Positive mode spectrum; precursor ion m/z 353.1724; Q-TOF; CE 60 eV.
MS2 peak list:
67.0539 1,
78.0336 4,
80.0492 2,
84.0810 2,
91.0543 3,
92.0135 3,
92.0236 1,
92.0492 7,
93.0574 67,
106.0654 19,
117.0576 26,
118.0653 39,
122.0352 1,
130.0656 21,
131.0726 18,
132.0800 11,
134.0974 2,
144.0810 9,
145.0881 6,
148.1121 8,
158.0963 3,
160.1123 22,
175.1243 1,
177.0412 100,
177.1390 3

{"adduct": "[M+H]+", "formula": "C18H20N6O2", "smiles": "Cn1cnc2c(C(=O)N3CCCC3CCc3ccccn3)n[nH]c2c1=O"}
